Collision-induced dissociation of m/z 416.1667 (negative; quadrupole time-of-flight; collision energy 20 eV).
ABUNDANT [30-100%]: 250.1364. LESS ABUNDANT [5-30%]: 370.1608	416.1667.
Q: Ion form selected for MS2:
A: [M+HCOO]-
Q: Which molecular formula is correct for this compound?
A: C17H26FN3O3S
Q: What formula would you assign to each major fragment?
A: 370.1608 C17H25FN3O3S-; 250.1364 C13H17FN3O-
Q: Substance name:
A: 3-[2-(ethanesulfonyl)ethyl]-1-[1-(4-fluoro-2-methylphenyl)piperidin-3-yl]urea
Q: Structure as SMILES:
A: CCS(=O)(=O)CCNC(=O)NC1CCCN(c2ccc(F)cc2C)C1
